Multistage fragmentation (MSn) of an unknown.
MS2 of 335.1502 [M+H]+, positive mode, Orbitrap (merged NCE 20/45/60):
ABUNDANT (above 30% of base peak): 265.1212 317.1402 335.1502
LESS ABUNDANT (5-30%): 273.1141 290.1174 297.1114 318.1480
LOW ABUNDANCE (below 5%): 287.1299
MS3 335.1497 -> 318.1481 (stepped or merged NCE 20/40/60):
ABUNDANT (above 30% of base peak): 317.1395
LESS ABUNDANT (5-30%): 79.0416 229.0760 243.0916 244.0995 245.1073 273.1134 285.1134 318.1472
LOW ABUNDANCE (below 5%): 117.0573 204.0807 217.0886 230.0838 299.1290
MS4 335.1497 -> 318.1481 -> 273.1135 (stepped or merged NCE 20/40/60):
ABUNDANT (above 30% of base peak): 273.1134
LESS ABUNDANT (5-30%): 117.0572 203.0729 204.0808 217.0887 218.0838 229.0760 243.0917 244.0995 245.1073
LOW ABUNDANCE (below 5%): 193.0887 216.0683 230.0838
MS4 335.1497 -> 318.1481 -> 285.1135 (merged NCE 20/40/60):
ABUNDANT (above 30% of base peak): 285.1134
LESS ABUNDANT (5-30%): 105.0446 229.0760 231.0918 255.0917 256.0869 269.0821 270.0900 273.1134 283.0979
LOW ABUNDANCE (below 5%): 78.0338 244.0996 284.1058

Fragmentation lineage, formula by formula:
C19H19N4O2+ -(HO)-> C19H18N4O+ -(C2H5O)-> C17H13N4+
C19H19N4O2+ -(HO)-> C19H18N4O+ -(CH5O)-> C18H13N4+
Formula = C19H18N4O2
Class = Benzenoids > Indanes
Smiles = OCCn1cc(-c2ccc3c(c2)CCC3=NO)c(-c2ccncc2)n1
